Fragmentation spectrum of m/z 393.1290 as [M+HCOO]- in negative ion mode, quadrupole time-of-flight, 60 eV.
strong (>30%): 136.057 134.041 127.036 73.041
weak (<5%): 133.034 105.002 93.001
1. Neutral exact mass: 348.1319
2. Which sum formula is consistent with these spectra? C15H22F2N2O3S
3. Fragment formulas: 136.057 C8H7FN-, 134.041 C8H5FN-, 73.041 C2H5N2O-
4. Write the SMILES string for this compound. CCS(=O)(=O)CC(C)N(C)C(=O)NCCc1ccc(F)cc1F
